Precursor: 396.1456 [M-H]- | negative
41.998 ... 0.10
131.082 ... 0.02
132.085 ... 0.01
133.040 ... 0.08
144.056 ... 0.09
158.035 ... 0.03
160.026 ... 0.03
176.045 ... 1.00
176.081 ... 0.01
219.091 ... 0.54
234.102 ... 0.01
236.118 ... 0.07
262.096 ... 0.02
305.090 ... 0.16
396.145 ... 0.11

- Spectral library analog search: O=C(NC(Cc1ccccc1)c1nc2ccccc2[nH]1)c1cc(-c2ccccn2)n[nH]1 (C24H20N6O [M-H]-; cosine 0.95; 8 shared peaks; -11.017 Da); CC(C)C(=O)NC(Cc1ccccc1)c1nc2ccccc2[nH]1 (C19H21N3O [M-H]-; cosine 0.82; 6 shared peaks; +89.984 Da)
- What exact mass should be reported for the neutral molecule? 397.1539
- Which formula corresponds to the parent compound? C23H19N5O2
- Assign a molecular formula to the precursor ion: C23H18N5O2-
- Identify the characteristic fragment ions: 41.998 = cyanate
- Compound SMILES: O=C(NC(Cc1ccccc1)c1nc2ccccc2[nH]1)c1cc(-c2ccco2)[nH]n1
- Instrument: Orbitrap ID-X
- Collision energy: NCE 30
